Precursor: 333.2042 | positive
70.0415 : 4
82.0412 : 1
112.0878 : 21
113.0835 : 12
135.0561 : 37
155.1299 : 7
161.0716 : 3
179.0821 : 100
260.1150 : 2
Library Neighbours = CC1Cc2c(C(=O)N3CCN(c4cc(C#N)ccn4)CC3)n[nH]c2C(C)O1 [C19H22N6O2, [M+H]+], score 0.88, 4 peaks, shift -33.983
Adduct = [M+H]+
Formula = C16H24N6O2
Groups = amide; pyrazole
Smiles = [nH]1nc(C(=O)N(C)Cc2nncn2C(C)C)c2c1C(C)OC(C)C2
Instrument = Bruker timsTOF Pro 2
Collision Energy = 40 eV
Ccs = 186.0
